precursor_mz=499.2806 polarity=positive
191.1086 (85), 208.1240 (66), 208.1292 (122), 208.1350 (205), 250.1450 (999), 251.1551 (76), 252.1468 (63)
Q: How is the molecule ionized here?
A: [2M+H]+
Q: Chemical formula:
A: C14H19NO3
Q: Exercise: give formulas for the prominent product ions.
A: 250.1450 C14H20NO3+; 208.1350 C12H18NO2+; 191.1086 C12H15O2+
Q: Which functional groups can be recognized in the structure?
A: amide, methoxy, benzene ring, pyrrolidine
Q: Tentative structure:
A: COc1cc(OC)cc(C2CCN(C(C)=O)C2)c1
Q: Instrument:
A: Bruker timsTOF Pro 2
Q: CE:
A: 40 eV
Q: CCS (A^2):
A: 245.4
